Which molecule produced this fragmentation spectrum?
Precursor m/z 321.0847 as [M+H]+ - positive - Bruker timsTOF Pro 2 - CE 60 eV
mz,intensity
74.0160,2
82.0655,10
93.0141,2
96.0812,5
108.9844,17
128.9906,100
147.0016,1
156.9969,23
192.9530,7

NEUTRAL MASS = 320.0762
FORMULA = C13H18ClFN2O2S
RDBE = 5
GROUPS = secondary amine, sulfonamide, benzene ring, piperidine, aryl fluoride, aryl chloride
SMILES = CNCC1CCCN(S(=O)(=O)c2ccc(F)c(Cl)c2)C1
